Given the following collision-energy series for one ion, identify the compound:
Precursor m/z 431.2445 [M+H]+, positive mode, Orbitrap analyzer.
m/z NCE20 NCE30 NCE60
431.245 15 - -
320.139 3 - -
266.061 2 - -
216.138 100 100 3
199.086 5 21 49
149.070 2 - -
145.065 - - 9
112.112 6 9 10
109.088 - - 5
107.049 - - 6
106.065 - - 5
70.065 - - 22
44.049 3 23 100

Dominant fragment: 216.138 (C14H18NO+) at low energy, 44.049 (C2H6N+) at high energy.
Major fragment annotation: 216.138 C14H18NO+, 199.086 C12H11N2O+, 70.065 C4H8N+, 44.049 C2H6N+
Formula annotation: C26H30N4O2
Putative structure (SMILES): Cc1ccccc1-n1ncc(C(=O)NC2CC3(CCN(C)CC3)Oc3ccccc32)c1C
